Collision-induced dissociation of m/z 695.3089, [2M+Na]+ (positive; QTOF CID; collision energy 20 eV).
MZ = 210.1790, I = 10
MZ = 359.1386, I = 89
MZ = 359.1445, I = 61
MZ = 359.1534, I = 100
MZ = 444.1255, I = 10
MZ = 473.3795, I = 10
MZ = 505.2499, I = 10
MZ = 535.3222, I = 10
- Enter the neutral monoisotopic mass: 336.1605
- What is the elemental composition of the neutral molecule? C18H25ClN2O2
- Structure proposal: C1CC(CO)(NCC2CC2)CCN1C(=O)Cc1ccc(Cl)cc1
